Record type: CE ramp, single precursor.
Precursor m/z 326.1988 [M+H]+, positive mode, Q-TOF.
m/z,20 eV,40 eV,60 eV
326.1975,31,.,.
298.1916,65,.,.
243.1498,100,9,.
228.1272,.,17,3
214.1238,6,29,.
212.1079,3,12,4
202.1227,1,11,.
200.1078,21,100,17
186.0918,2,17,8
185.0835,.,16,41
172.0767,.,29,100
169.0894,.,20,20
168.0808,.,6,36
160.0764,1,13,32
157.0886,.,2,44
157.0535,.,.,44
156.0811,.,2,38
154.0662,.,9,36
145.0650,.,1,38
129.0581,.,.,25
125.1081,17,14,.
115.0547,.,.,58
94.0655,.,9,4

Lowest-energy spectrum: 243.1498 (C15H19N2O+) on top. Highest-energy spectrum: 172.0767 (C11H10NO+) on top.
Q: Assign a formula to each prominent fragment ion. 243.1498 C15H19N2O+, 214.1238 C14H16NO+, 212.1079 C14H14NO+, 202.1227 C13H16NO+, 200.1078 C13H14NO+, 186.0918 C12H12NO+, 172.0767 C11H10NO+, 169.0894 C12H11N+
Predicted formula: C18H23N5O
Proposed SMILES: COc1ccc2[nH]cc(C3CCN(Cc4cnnn4C)CC3)c2c1
